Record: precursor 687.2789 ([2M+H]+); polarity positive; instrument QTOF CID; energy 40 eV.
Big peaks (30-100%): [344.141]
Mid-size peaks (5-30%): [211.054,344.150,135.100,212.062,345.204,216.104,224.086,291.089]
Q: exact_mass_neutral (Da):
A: 343.1354
Q: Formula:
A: C18H21N3O2S
Q: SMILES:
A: C1(C(=O)NCc2nc(C)cs2)CC(=O)N(c2cccc(C)c2C)C1
Q: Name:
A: 1-(2,3-dimethylphenyl)-N-[(4-methyl-1,3-thiazol-2-yl)methyl]-5-oxopyrrolidine-3-carboxamide
